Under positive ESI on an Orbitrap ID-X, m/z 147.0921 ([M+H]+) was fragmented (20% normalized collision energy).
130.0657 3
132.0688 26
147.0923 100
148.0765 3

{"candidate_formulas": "C9H10N2 (+2.9 ppm), C6H11FN2O (-4.9 ppm)", "formula": "C9H10N2", "fragments": "132.0688 C8H8N2+", "neutral_losses": "CH3 (a methyl radical) to 132.0688", "smiles": "Cc1cc2cc(N)ccc2[nH]1", "name": "5-Amino-2-methylindole"}
